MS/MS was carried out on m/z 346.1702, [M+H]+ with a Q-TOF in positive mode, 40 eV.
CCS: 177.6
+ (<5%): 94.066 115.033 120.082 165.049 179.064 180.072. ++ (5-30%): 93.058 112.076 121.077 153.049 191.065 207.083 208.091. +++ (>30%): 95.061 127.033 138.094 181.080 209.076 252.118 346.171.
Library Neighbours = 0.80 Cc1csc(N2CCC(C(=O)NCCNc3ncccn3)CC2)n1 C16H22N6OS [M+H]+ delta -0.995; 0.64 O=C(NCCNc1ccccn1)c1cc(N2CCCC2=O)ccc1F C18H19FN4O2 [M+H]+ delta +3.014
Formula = C17H23N5OS
Fragments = 252.118 C12H18N3OS+, 181.080 C9H13N2S+, 95.061 C5H7N2+
Smiles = Cc1csc(N2CCC(C(=O)NCCNc3ccncc3)CC2)n1
Name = 1-(4-methyl-1,3-thiazol-2-yl)-N-{2-[(pyridin-4-yl)amino]ethyl}piperidine-4-carboxamide
